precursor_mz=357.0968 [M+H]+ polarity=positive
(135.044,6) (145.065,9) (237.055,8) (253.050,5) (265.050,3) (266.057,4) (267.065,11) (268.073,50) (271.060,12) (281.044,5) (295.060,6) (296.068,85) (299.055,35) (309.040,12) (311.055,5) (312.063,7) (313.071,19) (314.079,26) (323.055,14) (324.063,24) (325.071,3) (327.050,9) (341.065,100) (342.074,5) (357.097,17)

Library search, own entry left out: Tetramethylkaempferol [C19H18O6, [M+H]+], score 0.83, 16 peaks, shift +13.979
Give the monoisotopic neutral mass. 356.0896
Top-ranked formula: C19H16O7
Total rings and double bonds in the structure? 12
Into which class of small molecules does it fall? Flavonoids / O-methylated flavonoids
What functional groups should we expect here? methoxy; benzene ring
Putative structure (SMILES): COc1ccc(-c2oc3cc4c(c(OC)c3c(=O)c2OC)OCO4)cc1
What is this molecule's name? 7,9-dimethoxy-6-(4-methoxyphenyl)-[1,3]dioxolo[4,5-g]chromen-8-one
MS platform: Orbitrap ID-X
Collision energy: 45% (normalized)
